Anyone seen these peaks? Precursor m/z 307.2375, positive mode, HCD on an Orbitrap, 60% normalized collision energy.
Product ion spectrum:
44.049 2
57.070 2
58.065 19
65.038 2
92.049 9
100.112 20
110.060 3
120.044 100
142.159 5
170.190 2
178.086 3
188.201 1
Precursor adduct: [M+H]+
Neutral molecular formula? C18H30N2O2
Which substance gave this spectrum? butacaine
Annotated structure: CCCCN(CCCC)CCCOC(=O)c1ccc(N)cc1
